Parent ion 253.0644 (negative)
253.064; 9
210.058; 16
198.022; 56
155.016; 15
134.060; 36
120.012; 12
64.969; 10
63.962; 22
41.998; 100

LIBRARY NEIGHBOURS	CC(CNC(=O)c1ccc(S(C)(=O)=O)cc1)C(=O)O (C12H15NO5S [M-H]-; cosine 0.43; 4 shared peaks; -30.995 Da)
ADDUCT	[M-H]-
FORMULA	C11H14N2O3S
FRAGMENTS	198.022 C8H8NO3S-, 134.060 C8H8NO-, 41.998 CNO-
SMILES	Cc1ccc(S(=O)(=O)NC2CC2)cc1C(N)=O
INSTRUMENT	Orbitrap ID-X
COLLISION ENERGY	NCE 30
